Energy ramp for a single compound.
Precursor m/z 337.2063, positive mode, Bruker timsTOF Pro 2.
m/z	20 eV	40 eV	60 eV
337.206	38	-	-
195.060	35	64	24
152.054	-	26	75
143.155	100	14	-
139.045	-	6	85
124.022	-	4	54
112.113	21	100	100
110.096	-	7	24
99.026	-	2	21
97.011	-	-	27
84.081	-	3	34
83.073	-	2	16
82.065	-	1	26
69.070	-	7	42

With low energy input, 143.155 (C8H19N2+) is the prominent product ion; with high energy input, 112.113 (C7H14N+) is.
What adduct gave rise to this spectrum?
[M+H]+
Major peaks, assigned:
195.060 C9H11N2OS+; 152.054 C8H10NS+; 143.155 C8H19N2+; 139.045 C7H9NS+; 124.022 C6H6NS+; 112.113 C7H14N+; 110.096 C7H12N+; 97.011 C5H5S+
Identify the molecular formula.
C17H28N4OS
Q: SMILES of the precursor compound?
CC1CN(C)CCC1N(C)C(=O)NCCc1nc(C2CC2)cs1
